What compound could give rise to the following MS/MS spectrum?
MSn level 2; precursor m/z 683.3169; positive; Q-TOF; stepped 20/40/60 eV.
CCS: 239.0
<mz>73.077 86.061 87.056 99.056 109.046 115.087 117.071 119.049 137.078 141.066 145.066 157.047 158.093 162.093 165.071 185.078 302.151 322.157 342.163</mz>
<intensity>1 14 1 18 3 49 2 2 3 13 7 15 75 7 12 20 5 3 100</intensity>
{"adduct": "[2M+H]+", "formula": "C16H21F2N3O3", "smiles": "CCC(NC(=O)N1CCNC(=O)CC1)c1ccccc1OC(F)F"}
